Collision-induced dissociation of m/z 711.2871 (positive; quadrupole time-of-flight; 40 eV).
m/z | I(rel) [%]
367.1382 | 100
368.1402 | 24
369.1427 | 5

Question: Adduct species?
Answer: [2M+Na]+
Question: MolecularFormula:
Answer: C17H20N4O4
Question: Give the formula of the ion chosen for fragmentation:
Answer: C34H40N8NaO8+
